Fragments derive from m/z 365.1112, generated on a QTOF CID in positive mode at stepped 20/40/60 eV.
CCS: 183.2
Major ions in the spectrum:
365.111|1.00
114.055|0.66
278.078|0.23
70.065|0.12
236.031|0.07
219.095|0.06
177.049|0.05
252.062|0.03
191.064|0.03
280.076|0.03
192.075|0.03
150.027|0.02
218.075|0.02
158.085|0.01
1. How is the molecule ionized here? [M+H]+
2. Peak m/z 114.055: C5H8NO2+
3. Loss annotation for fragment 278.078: C3H5NO2
4. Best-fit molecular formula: C16H20N4O2S2
5. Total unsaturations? 9
6. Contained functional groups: carbamate, thioether, thiophene, pyrimidine
7. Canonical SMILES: C(CSc1nc(N)c2c3c(sc2n1)CC(C)CC3)N1CCOC1=O
